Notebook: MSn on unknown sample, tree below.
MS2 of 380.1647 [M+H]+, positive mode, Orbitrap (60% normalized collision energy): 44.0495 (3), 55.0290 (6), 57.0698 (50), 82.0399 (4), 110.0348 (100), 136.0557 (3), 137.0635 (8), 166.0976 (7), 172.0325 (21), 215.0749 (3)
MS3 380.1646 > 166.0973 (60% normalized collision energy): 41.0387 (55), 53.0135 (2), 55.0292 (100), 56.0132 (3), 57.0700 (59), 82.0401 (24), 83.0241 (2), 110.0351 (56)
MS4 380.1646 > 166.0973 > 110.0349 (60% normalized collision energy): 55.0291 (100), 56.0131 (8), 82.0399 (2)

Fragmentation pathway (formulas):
C18H24ClFN5O+ -(C10H12ClFN2)-> C8H12N3O+ -(C4H8)-> C4H4N3O+
FORMULA: C18H23ClFN5O
SMILES: CC(C)Cn1cc(NC(=O)N2CCN(c3ccc(F)cc3Cl)CC2)cn1
